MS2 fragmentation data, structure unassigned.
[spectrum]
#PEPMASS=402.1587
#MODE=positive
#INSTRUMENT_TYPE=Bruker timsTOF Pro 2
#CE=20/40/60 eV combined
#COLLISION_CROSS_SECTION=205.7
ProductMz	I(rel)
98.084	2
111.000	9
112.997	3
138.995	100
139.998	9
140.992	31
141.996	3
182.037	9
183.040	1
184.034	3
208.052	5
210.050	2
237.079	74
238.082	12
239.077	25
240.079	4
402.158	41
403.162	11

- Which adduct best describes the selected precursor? [M+H]+
- Monoisotopic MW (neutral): 401.1506
- Calculated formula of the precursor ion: C21H25ClN3O3+
- Exercise: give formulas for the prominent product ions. 237.079 C12H14ClN2O+; 208.052 C11H11ClNO+; 182.037 C9H9ClNO+; 138.995 C7H4ClO+; 111.000 C6H4Cl+
- Annotation, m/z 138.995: C7H4ClO+
- To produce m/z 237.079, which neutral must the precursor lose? C9H11NO2
- Deduce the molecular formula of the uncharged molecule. C21H24ClN3O3
- What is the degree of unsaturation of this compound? 11
- Notes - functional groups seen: amide; methoxy; tertiary amine; benzene ring; piperazine; aryl chloride
- In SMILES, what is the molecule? C1CN(C(=O)c2ccccc2Cl)CCN1CCC(=O)Nc1ccccc1OC
